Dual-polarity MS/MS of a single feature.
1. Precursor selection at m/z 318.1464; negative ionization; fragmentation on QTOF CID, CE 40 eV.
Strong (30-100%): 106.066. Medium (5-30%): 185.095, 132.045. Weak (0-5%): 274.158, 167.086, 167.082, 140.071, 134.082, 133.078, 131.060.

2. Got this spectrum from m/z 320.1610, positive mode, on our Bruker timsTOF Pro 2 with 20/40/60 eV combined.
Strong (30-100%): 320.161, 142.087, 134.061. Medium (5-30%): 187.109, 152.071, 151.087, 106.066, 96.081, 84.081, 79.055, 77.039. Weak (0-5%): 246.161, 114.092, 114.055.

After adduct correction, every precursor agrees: 319.1537 from 318.1464 as [M-H]-, 319.1537 from 320.1610 as [M+H]+.
- Elemental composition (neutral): C16H21N3O4
- Main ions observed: from the [M-H]- precursor, 167.082 C8H11N2O2-, 132.045 C8H6NO-, 106.066 C7H8N-
- Elucidated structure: Cc1ccc(CC(=O)NC2CCCCN(CC(=O)O)C2=O)cn1
